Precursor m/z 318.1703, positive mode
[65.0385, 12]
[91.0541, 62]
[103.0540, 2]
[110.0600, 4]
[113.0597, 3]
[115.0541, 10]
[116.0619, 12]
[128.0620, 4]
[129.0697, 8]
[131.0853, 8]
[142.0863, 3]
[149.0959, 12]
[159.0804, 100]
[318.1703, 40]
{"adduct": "[M+H]+", "formula": "C18H23NO4", "fragments": "159.0804 C11H11O+, 116.0619 C9H8+, 115.0541 C9H7+, 91.0541 C7H7+, 65.0385 C5H5+", "groups": "carboxylic acid, amide, methoxy, benzene ring, pyrrolidine", "smiles": "OC(=O)C1(COC)CCN(C(=O)c2ccc3c(c2)CCCC3)C1", "instrument": "Orbitrap ID-X, MSn scans merged into one pseudo-MS2", "collision_energy": "merged NCE 15/20/30/40/60"}
